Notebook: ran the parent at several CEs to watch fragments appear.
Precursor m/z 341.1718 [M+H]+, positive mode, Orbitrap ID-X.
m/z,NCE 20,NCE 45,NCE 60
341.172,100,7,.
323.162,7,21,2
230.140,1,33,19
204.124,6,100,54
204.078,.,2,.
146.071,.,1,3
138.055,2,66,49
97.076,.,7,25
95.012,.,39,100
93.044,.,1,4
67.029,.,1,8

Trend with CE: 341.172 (C17H21N6O2+) dominant early, 95.012 (C5H3O2+) dominant late.
{"fragments": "323.162 C17H19N6O+, 230.140 C12H16N5+, 204.124 C10H14N5+, 138.055 C7H8NO2+, 97.076 C5H9N2+, 95.012 C5H3O2+", "formula": "C17H20N6O2", "smiles": "c1(C)nc(NCCNC(=O)c2ccco2)cc(-n2nc(C)cc2C)n1"}
